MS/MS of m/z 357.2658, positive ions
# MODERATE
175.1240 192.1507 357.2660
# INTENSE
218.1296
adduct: [M+H]+
neutral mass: 356.2576
candidate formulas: C18H33FN4O2 (-0.6 ppm), C21H32N4O (+2.6 ppm), C11H33FN10S (-2.6 ppm), C11H30F2N10O (+3.7 ppm), C20H36O5 (+6.3 ppm); 14 CHNOPSFCl formulas within 10 ppm
formula: C21H32N4O
precursor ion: C21H33N4O+
fragments: 218.1296 C12H16N3O+, 192.1507 C11H18N3+, 175.1240 C11H15N2+
smiles: O=C(NCC1CCN(c2ccncc2)CC1)NC1CC1C1CCCCC1
instrument: Bruker timsTOF Pro 2
collision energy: 40 eV
ccs: 200.7
